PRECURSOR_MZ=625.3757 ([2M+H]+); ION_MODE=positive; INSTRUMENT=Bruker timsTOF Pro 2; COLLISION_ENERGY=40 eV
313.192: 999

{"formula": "C19H24N2O2", "fragments": "313.192 C19H25N2O2+", "smiles": "CCC1(CC)CCN(C(=O)c2c[nH]c(=O)c3ccccc23)CC1"}
